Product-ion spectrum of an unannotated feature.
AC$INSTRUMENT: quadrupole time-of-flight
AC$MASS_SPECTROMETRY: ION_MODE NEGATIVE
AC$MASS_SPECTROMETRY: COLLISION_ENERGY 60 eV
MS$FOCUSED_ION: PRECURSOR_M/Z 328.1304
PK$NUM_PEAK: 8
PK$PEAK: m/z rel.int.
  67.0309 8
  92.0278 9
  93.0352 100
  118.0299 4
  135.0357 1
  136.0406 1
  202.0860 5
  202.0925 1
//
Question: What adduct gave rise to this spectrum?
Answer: [M-H]-
Question: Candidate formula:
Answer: C17H19N3O4
Question: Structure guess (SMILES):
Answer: O=C(O)COc1ccc(C(=O)NC2CCCC2n2cccn2)cc1
